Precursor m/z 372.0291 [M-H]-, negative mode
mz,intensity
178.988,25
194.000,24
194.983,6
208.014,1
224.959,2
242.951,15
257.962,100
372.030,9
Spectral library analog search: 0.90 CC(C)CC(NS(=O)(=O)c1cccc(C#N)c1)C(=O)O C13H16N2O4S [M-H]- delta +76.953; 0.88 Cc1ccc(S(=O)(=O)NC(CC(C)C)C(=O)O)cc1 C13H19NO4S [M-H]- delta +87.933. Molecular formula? C13H15ClF3NO4S. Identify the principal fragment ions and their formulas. 257.962 C7H4ClF3NO2S-, 242.951 C7H3ClF3O2S-, 178.988 C7H3ClF3-. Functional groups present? alcohol, sulfonamide, benzene ring, trifluoromethyl, aryl chloride. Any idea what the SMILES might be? CC1OCCC1(O)CNS(=O)(=O)c1ccc(Cl)c(C(F)(F)F)c1. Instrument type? Bruker timsTOF Pro 2. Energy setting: 40 eV. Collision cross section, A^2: 175.8.
